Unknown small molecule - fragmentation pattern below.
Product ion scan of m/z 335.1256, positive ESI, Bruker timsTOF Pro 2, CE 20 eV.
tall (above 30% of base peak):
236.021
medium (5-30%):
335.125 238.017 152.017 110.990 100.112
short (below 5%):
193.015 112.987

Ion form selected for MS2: [M+H]+. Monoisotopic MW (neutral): 334.1174. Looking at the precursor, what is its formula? C17H23N2OS2+. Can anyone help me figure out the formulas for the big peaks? 236.021 C11H10NOS2+, 152.017 C7H6NOS+, 110.990 C5H3OS+, 100.112 C6H14N+. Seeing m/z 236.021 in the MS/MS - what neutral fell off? C6H13N. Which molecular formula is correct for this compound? C17H22N2OS2. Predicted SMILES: CC1CCN(C(CNC(=O)c2cccs2)c2cccs2)CC1.
